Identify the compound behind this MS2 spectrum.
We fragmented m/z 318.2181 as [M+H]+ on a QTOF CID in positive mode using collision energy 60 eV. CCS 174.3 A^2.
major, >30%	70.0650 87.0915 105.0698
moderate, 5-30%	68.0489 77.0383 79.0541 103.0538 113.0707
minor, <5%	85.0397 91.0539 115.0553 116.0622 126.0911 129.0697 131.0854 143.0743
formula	C18H27N3O2
smiles	CCC(=O)N1CCC(NC(=O)NCCCc2ccccc2C)C1
name	1-[3-(2-methylphenyl)propyl]-3-(1-propanoylpyrrolidin-3-yl)urea
